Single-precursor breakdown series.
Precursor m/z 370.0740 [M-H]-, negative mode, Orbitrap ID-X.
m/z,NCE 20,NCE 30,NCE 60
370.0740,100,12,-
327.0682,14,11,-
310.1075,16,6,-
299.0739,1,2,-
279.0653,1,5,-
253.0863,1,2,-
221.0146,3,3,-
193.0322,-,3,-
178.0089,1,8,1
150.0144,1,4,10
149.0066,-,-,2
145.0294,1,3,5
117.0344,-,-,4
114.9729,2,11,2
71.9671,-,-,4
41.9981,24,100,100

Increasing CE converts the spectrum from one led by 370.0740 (C19H16NO5S-) to one led by 41.9981 (CNO-).
1. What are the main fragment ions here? 327.0682 C18H15O4S-, 310.1075 C18H16NO4-, 114.9729 C3HNO2S-, 41.9981 CNO-
2. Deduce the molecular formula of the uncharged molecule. C19H17NO5S
3. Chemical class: Organic oxygen compounds > Organooxygen compounds > Carbonyl compounds
4. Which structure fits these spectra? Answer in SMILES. COc1cccc(C(=O)COc2ccc(CC3SC(=O)NC3=O)cc2)c1
